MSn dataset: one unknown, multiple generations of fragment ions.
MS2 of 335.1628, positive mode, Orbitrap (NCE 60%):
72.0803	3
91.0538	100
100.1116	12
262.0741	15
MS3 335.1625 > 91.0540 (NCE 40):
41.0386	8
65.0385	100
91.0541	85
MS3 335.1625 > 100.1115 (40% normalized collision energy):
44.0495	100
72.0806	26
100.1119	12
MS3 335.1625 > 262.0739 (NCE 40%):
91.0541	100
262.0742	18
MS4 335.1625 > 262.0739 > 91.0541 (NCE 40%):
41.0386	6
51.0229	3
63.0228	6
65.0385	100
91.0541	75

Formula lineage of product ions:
C17H24ClN4O+ -(C10H17ClN4O)-> C7H7+
C17H24ClN4O+ -(C11H10ClN3O)-> C6H14N+
C17H24ClN4O+ -(C4H11N)-> C13H13ClN3O+ -(C6H6ClN3O)-> C7H7+
Precursor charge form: [M+H]+. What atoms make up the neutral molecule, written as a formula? C17H23ClN4O. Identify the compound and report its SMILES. CCN(CC)CCn1ncc(NCc2ccccc2)c(Cl)c1=O.
